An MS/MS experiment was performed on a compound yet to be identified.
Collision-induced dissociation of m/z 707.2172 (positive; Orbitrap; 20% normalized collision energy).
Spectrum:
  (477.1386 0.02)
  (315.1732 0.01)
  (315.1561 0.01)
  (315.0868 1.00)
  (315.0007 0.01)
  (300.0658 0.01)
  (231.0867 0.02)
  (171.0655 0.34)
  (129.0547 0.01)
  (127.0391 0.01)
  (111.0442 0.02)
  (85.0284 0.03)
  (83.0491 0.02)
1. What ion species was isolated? [M+H]+
2. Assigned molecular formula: C33H38O17
3. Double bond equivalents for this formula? 15
4. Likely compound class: Flavonoid glycosides
5. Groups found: ester, phenol, alcohol, methoxy, glycoside, benzene ring
6. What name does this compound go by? Isolinariinn C
7. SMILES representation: COc1ccc(-c2cc(=O)c3c(O)c(OC)c(OC4OC(COC5OC(C)C(O)C(OC(C)=O)C5OC(C)=O)C(O)C(O)C4O)cc3o2)cc1
